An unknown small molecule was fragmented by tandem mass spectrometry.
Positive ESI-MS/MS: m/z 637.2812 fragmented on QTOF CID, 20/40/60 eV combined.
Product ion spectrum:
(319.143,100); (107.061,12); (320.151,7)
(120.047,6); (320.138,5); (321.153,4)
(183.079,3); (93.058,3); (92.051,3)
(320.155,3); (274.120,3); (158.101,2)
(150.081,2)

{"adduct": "[2M+H]+", "formula": "C20H18N2O2", "smiles": "O=C(COc1ccccc1-c1ccccc1)NCc1cccnc1"}
